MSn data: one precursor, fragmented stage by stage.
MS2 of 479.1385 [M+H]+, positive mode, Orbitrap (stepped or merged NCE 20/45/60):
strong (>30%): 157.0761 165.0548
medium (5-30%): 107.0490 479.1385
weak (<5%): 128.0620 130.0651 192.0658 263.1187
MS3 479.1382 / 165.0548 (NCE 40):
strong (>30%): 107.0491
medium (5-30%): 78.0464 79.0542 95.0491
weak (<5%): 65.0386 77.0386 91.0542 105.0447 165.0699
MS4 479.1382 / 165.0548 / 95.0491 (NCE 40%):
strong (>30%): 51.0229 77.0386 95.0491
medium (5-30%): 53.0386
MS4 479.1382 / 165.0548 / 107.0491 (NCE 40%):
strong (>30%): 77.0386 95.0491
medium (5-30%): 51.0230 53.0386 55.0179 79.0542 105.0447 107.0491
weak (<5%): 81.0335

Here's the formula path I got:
C24H23N4O5S+, minus C15H14N4O2S gives C9H9O3+, minus C3H2O2 gives C6H7O+
C24H23N4O5S+, minus C15H14N4O2S gives C9H9O3+, minus C2H2O2 gives C7H7O+
What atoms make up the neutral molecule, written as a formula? C24H22N4O5S. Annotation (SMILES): O=C(O)COc1cccc(CN(Cc2ccc(-n3cccn3)cc2)S(=O)(=O)c2cccnc2)c1. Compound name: Taprenepag.
